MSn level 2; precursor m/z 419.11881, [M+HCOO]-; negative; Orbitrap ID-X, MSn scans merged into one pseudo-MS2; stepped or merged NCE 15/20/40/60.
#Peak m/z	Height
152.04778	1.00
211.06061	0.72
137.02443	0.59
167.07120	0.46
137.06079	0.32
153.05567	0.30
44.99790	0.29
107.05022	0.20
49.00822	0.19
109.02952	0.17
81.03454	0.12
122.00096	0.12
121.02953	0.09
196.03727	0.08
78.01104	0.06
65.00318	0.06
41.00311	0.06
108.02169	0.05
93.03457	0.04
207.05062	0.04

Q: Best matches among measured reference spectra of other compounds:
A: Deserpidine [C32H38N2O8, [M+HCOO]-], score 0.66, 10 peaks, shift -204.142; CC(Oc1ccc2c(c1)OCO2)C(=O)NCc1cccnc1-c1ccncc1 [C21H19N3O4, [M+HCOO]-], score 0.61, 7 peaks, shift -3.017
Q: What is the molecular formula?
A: C16H22O10
Q: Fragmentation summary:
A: 211.06061 C10H11O5-, 167.07120 C9H11O3-, 153.05567 C8H9O3-, 152.04778 C8H8O3-, 137.06079 C8H9O2-, 107.05022 C7H7O-, 49.00822 C4H-, 44.99790 CHO2-
Q: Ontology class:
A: Tannins / Hydrolyzable tannins
Q: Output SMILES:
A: COc1cc(C(=O)OC2OC(CO)C(O)C(O)C2O)cc(OC)c1OC
Q: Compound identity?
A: C16H22O10
